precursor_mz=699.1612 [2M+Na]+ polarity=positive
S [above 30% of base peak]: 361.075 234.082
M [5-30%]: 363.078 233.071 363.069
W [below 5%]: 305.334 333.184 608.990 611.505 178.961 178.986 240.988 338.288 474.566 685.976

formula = C16H19ClN2O2S
fragments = 361.075 C16H19ClN2NaO2S+
groups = amide; benzene ring; thiazole; aryl chloride
smiles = CCc1nc(CN(C)C(=O)C(C)Oc2cccc(Cl)c2)cs1
instrument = Bruker timsTOF Pro 2
collision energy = 60 eV
ccs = 241.3
